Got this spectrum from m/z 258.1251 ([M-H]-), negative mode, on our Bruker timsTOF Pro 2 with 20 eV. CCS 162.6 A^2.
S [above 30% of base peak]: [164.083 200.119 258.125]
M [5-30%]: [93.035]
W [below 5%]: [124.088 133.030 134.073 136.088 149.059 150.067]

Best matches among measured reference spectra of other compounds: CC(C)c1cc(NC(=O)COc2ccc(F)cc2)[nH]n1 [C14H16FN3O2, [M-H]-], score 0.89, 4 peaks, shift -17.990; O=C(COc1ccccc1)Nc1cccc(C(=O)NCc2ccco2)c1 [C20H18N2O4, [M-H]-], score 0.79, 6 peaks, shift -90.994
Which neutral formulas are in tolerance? C14H17N3O2 (+1.2 ppm), C11H21ClF3N (+3.5 ppm), C13H22ClNO2 (-5.9 ppm), C9H17F4N3O (+6.2 ppm), C7H14FN9O (+7.1 ppm); 12 CHNOPSFCl formulas within 10 ppm
Deduce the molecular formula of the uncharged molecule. C14H17N3O2
Looking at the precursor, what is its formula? C14H16N3O2-
Which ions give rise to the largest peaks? 200.119 C12H14N3-, 164.083 C8H10N3O-, 150.067 C7H8N3O-, 124.088 C6H10N3-, 93.035 C6H5O-
What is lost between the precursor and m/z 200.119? C2H2O2
Canonical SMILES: CC(C)c1c[nH]nc1NC(=O)COc1ccccc1
